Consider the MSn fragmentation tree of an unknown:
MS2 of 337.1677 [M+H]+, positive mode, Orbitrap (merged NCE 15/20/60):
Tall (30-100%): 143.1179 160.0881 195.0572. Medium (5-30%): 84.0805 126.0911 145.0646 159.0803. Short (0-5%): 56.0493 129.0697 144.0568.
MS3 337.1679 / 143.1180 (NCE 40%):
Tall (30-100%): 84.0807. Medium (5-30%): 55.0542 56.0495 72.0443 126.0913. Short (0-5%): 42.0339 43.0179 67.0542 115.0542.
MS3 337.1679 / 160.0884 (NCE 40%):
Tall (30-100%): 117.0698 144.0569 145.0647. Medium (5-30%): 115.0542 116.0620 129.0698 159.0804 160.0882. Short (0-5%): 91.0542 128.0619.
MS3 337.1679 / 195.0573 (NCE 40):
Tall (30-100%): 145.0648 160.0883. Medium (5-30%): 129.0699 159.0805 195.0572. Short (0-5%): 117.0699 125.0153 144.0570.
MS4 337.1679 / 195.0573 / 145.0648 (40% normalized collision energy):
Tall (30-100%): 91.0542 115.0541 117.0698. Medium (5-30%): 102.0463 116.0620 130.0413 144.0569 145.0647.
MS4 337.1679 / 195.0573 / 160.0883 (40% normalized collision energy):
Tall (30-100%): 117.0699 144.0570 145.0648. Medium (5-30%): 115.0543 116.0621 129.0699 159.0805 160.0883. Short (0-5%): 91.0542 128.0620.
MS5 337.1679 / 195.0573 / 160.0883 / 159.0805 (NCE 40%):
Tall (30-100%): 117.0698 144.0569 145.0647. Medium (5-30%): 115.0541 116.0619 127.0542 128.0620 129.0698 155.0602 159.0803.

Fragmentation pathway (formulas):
C18H26ClN2O2+, minus C11H11ClO gives C7H15N2O+
C18H26ClN2O2+, minus C7H14N2O gives C11H12ClO+, minus CH3Cl gives C10H9O+
C18H26ClN2O2+, minus C7H14N2O gives C11H12ClO+, minus Cl gives C11H12O+, minus H gives C11H11O+
formula	C18H25ClN2O2
smiles	COc1ccc2c(c1Cl)C(NC1CCN(C(C)=O)CC1)CCC2
